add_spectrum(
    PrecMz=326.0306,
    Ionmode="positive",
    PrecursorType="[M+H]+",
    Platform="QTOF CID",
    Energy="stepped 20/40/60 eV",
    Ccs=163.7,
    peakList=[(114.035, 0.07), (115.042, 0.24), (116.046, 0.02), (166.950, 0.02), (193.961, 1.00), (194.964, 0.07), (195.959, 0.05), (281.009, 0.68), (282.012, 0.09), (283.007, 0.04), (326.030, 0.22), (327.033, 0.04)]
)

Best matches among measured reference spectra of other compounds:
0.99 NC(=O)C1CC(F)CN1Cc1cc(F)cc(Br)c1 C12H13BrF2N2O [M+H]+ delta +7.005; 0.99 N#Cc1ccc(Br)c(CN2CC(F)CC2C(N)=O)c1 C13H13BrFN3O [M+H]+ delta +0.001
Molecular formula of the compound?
C13H13BrFN3O
Fragmentation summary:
281.009 C12H11BrFN2+; 115.042 C5H6FNO+; 114.035 C5H5FNO+
Functional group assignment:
amide; tertiary amine; nitrile; benzene ring; pyrrolidine; aryl bromide
Proposed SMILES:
N#Cc1ccc(CN2CC(F)CC2C(N)=O)c(Br)c1
